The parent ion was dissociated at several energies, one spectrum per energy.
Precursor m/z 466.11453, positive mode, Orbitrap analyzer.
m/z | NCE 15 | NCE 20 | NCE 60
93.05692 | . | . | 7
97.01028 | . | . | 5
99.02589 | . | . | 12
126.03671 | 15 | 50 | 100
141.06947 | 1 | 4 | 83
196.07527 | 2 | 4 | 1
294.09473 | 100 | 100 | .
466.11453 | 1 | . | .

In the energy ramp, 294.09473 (C18H16NOS+) starts as the base peak and 126.03671 (C6H8NS+) ends as it.
Ion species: [M+H]+
Formula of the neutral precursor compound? C25H23NO4S2
Tentative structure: COc1ccc(S(=O)(=O)C(CNC(=O)Cc2cccc3ccccc23)c2cccs2)cc1
